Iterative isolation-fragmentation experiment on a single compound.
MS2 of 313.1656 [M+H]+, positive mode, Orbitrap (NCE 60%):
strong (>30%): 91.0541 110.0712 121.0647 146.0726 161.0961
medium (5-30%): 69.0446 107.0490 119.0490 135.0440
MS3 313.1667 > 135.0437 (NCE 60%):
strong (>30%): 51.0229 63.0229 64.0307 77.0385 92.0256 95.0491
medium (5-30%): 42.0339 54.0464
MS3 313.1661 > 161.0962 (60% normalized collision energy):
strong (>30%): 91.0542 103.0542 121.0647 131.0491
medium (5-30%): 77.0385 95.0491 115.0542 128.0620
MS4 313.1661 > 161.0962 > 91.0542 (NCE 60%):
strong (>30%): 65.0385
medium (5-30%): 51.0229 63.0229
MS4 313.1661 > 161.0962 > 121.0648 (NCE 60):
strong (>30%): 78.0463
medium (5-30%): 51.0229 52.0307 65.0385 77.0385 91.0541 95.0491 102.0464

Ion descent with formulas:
C17H21N4O2+ -(C6H8N4O)-> C11H13O+ -(C4H6O)-> C7H7+
C17H21N4O2+ -(C6H8N4O)-> C11H13O+ -(C3H4)-> C8H9O+
1. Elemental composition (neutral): C17H20N4O2
2. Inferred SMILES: COc1ccc(C2CCCN2C(=O)Nc2ccnc(C)n2)cc1
